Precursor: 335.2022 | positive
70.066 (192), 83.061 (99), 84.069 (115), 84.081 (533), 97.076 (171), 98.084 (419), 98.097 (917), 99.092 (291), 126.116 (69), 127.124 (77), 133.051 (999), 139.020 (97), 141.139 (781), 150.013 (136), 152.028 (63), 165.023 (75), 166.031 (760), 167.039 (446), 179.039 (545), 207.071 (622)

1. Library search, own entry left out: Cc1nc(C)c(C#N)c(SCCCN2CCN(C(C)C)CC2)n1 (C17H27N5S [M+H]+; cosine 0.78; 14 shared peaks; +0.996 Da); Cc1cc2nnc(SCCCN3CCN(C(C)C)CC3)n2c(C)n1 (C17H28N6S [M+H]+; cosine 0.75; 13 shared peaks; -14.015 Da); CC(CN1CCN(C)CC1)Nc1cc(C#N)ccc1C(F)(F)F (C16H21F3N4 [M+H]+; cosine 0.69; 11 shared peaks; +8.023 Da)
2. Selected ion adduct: [M+H]+
3. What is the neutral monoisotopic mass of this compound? 334.1940
4. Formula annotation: C16H26N6S
5. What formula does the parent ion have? C16H27N6S+
6. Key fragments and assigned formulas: 141.139 C8H17N2+; 133.051 C6H5N4+; 98.097 C6H12N+
7. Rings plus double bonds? 7
8. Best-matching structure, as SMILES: CC(C)N1CCN(CCCSc2ncnc3c2cnn3C)CC1
9. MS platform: Bruker timsTOF Pro 2
10. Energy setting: 60 eV
11. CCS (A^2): 178.7
